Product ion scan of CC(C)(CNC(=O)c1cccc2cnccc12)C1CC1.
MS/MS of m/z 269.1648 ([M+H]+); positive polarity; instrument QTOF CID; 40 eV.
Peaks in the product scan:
data = {129.058: (100.0, "C9H7N+"), 144.069: (2.8, "C9H8N2+"), 157.052: (2.4, "C10H7NO+"), 158.061: (21.2, "C10H8NO+"), 172.063: (2.2, "C10H8N2O+"), 173.072: (12.9, "C10H9N2O+"), 185.071: (13.8, "C11H9N2O+"), 269.165: (23.3, "C17H21N2O+")}
Collision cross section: 171.7
